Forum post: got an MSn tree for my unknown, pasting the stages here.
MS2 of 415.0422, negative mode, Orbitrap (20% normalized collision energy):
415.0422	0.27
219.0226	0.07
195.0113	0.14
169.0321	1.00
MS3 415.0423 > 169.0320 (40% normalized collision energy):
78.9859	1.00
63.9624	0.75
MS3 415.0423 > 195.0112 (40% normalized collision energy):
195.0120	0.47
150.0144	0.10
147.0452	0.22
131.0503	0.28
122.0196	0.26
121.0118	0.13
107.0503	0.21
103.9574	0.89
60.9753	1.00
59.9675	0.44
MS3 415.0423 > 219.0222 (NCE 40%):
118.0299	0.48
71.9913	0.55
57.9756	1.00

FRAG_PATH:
C19H15N2O5S2- -(C11H6N2O3S)-> C8H9O2S-
C19H15N2O5S2- -(C10H8N2O2S)-> C9H7O3S-
C19H15N2O5S2- -(C9H8O3S)-> C10H7N2O2S-
Ionization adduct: [M-H]-. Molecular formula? C19H16N2O5S2. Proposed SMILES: Cc1ccc(S(=O)(=O)CC(=O)Nc2nc(-c3ccc4c(c3)OCO4)cs2)cc1.
